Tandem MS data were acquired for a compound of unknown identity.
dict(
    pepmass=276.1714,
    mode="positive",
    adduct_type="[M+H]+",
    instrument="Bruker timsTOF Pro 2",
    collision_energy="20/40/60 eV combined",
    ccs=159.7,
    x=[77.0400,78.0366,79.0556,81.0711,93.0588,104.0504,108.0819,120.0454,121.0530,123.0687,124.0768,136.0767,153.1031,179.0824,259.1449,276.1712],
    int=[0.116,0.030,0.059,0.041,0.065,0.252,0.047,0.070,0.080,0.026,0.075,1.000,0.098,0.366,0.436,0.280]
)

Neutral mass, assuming [M+H]+: 276.1714 - 1.0073 = 275.1641 Da.
For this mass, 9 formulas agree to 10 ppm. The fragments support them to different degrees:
C8H21N9S +0.2 ppm, 45%
C15H21N3O2 +2.7 ppm, 99%
C10H22ClN7 +5.8 ppm, 83%
C10H21F4N3O +7.4 ppm, 24%
C8H18FN9O +8.3 ppm, 87%
Preferred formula C15H21N3O2 -- +2.7 ppm, RDBE 7, strongest fragment support.
Fragment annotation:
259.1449 C15H19N2O2+, loss of ammonia (H3N)
179.0824 C9H11N2O2+, loss of C6H11N
153.1031 C8H13N2O+, loss of C7H9NO
136.0767 C8H10NO+, loss of C7H12N2O
121.0530 C7H7NO+, loss of C8H15N2O
104.0504 C7H6N+, loss of C8H16N2O2
77.0400 C6H5+, loss of C9H17N3O2
Annotated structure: rac-(1R,2R,4S,5S)-4-amino-N-[2-(2-methoxypyridin-4-yl)ethyl]bicyclo[3.1.0]hexane-2-carboxamide (C15H21N3O2), COc1cc(CCNC(=O)C2CC(N)C3CC23)ccn1
